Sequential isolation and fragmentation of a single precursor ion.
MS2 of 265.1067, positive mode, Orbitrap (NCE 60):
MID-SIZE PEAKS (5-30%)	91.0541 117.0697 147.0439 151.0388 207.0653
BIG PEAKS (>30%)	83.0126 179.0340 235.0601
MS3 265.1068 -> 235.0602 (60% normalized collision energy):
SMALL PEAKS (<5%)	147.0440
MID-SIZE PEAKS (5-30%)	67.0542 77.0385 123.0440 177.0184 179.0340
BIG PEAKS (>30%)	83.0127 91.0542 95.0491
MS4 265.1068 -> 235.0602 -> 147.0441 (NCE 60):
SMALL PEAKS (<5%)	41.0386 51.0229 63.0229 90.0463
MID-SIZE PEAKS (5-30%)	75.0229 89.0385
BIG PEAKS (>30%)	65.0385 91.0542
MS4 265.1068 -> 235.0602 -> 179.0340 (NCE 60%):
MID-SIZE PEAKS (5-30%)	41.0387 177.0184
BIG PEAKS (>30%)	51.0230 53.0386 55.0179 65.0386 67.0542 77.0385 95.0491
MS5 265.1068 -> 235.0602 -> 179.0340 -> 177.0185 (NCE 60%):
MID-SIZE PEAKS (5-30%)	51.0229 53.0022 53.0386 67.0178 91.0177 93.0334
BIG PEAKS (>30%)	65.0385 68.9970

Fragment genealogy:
C14H17O5+ -(C2H6)-> C12H11O5+ -(C3H4O)-> C9H7O4+ -(H2)-> C9H5O4+
Q: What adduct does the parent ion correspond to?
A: [M+H]+
Q: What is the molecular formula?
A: C14H16O5
Q: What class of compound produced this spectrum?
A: Phenylpropanoids and polyketides / Coumarins and derivatives
Q: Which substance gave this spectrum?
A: 4,7,8-trimethoxy-3,5-dimethylchromen-2-one
Q: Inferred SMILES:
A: COc1cc(C)c2c(OC)c(C)c(=O)oc2c1OC
Q: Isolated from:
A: Leucas inflata, Juniperus sabina
